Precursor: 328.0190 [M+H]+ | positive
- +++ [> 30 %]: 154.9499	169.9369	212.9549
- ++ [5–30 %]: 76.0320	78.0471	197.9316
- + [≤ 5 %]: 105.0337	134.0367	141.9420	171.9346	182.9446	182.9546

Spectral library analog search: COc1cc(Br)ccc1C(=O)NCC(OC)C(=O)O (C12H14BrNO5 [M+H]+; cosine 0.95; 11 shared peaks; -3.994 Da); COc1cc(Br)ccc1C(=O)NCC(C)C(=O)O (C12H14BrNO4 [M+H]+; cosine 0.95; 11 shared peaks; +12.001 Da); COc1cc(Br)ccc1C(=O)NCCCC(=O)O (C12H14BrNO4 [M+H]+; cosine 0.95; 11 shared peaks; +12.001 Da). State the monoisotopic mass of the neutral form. 327.0106. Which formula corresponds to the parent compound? C13H14BrNO4. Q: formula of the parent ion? C13H15BrNO4+. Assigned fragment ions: 212.9549 C8H6BrO2+, 197.9316 C7H3BrO2+, 182.9446 C7H4BrO+, 169.9369 C6H3BrO+, 154.9499 C6H4Br+, 141.9420 C5H3Br+, 78.0471 C6H6+, 76.0320 C6H4+. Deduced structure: COc1cc(Br)ccc1C(=O)N1CCC(C(=O)O)C1. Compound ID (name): 1-(4-bromo-2-methoxybenzoyl)pyrrolidine-3-carboxylic acid. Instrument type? Bruker timsTOF Pro 2. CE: 60 eV. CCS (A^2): 164.5.
